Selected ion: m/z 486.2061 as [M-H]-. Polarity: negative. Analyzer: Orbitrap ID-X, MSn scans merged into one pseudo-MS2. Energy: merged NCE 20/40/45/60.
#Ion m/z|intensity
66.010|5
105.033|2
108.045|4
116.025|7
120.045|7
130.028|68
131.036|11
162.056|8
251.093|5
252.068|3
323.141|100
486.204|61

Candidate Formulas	C26H26FN7O2 (+0.4 ppm), C17H29N9O8 (-1.1 ppm), C20H33F4N3O4S (+1.2 ppm); 115 CHNOPSFCl formulas within 5 ppm
Formula	C26H26FN7O2
Fragments	323.141 C17H16FN6-, 162.056 C9H8NO2-, 131.036 C6H3N4-, 120.045 C7H6NO-, 116.025 C6H2N3-
Name	Avitinib
Smiles	C1CN(c2ccc(Nc3nc(Oc4cccc(NC(=O)C=C)c4)c4cc[nH]c4n3)cc2F)CCN1C
